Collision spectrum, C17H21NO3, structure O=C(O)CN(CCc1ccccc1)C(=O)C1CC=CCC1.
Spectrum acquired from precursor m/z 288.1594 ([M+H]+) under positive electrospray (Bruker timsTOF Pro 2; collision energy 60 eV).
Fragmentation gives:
77.040 50
79.055 93
81.071 64
103.055 33
105.071 100
